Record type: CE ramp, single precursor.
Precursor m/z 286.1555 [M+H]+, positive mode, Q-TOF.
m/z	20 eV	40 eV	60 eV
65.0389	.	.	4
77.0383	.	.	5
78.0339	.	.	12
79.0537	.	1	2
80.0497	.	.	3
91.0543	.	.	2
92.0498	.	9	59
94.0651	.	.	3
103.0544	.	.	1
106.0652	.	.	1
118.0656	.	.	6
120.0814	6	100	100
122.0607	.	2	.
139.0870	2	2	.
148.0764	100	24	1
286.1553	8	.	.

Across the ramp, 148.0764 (C9H10NO+) is the base peak at the low end and 120.0814 (C8H10N+) at the high end.
1. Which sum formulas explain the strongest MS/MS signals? 148.0764 C9H10NO+; 120.0814 C8H10N+; 92.0498 C6H6N+; 78.0339 C5H4N+
2. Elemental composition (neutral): C16H19N3O2
3. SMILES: O=C(CCCc1ccccn1)NCc1cccc(CO)n1
